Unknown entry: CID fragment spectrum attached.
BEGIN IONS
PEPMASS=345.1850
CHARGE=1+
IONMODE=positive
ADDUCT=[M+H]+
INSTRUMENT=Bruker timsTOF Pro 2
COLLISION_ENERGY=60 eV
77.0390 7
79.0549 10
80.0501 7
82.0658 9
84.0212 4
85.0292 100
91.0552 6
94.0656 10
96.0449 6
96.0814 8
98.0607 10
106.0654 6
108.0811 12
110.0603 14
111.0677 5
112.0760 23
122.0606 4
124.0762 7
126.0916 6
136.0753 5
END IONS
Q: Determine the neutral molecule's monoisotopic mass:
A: 344.1770
Q: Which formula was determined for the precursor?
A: C16H29N2O4S+
Q: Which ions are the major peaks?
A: 112.0760 C6H10NO+, 110.0603 C6H8NO+, 108.0811 C7H10N+, 98.0607 C5H8NO+, 94.0656 C6H8N+, 85.0292 C4H5O2+, 82.0658 C5H8N+, 79.0549 C6H7+
Q: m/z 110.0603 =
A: C6H8NO+
Q: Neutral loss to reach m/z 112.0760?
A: C10H19NO3S
Q: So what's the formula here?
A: C16H28N2O4S
Q: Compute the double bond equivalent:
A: 4
Q: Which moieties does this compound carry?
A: amide; morpholine
Q: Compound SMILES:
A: CCN=S1(=O)CCC2(CC1)CN(C(=O)C1CC1OCC)CCO2
Q: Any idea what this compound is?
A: 4-(2-ethoxycyclopropanecarbonyl)-9-(ethylimino)-1-oxa-9lambda6-thia-4-azaspiro[5.5]undecan-9-one
